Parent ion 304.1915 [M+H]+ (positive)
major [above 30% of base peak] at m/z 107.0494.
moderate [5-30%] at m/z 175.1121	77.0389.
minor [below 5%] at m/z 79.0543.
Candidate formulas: C15H26FNO4 (-1.2 ppm), C18H25NO3 (+2.6 ppm), C13H23F2N5O (-9.4 ppm); 12 CHNOPSFCl formulas within 10 ppm
Molecular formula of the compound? C18H25NO3
Which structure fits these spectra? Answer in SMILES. O(c1cccc(CN2CCCCC2C(=O)O)c1)C1CCCC1
What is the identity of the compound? 1-{[3-(cyclopentyloxy)phenyl]methyl}piperidine-2-carboxylic acid
Instrument: Bruker timsTOF Pro 2
Which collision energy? 40 eV
Collision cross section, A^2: 179.2
